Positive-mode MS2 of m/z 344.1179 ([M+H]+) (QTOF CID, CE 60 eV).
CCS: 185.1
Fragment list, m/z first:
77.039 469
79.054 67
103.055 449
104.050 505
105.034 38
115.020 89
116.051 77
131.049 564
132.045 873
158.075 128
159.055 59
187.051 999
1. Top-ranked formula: C16H17N5O2S
2. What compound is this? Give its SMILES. CC(C)Cc1nnc(NC(=O)c2cc(-c3ccccc3O)n[nH]2)s1
3. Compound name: 3-(2-hydroxyphenyl)-N-[5-(2-methylpropyl)-1,3,4-thiadiazol-2-yl]-1H-pyrazole-5-carboxamide
